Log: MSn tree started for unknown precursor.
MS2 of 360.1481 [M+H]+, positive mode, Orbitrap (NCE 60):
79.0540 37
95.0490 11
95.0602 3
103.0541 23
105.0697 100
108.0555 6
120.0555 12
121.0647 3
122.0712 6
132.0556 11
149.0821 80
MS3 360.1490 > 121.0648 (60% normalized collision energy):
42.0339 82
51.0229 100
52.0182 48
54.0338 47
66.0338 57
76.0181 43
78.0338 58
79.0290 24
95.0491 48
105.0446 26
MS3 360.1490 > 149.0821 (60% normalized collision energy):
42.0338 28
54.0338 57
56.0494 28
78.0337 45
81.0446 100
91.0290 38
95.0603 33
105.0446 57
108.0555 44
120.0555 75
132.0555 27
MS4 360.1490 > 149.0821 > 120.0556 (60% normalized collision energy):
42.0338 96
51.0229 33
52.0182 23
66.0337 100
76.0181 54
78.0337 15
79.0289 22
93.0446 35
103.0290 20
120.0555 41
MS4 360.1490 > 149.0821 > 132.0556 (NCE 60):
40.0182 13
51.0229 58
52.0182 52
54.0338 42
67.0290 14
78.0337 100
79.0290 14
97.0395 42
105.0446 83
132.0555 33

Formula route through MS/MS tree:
C17H22N5O2S+ -(C10H13NO2S)-> C7H9N4+ -(CH3N)-> C6H6N3+
C17H22N5O2S+ -(C10H13NO2S)-> C7H9N4+ -(H3N)-> C7H6N3+
Q: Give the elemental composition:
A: C17H21N5O2S
Q: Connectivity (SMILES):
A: Cc1cc2c(NC(C)c3cccc(S(=O)(=O)N(C)C)c3)nccn2n1
